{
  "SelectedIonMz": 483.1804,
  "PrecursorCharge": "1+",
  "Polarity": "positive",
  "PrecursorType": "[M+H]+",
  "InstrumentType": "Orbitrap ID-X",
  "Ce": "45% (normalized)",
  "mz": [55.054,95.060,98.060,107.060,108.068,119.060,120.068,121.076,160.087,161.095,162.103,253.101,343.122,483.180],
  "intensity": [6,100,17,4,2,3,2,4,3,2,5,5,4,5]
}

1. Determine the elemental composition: C23H26N6O4S
2. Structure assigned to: 1-{2-METHYL-5-[5-(PYRROLIDINE-1-CARBONYL)-1,2,4-OXADIAZOL-3-YL]BENZENESULFONYL}-4-(PYRIDIN-2-YL)PIPERAZINE
3. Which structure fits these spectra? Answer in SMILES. Cc1ccc(-c2noc(C(=O)N3CCCC3)n2)cc1S(=O)(=O)N1CCN(c2ccccn2)CC1
